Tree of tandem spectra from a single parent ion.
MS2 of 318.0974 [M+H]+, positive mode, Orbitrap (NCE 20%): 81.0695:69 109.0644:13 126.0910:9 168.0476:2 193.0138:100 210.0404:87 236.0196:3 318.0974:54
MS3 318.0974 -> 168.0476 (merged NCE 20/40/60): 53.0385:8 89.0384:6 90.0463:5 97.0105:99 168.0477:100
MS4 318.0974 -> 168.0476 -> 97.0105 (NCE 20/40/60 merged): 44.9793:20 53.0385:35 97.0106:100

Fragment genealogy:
C17H20NOS2+ -(C9H10S)-> C8H10NOS+ -(C3H5NO)-> C5H5S+
- Empirical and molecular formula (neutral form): C17H19NOS2
- Structure, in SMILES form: O=C(NCCc1ccc(-c2cccs2)s1)C1CC=CCC1
